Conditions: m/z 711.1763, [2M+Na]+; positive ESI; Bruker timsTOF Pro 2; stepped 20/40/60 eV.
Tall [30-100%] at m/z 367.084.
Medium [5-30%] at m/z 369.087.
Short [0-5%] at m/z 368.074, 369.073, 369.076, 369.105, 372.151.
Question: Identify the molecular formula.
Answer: C16H16N4O3S
Question: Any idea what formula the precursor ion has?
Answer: C32H32N8NaO6S2+
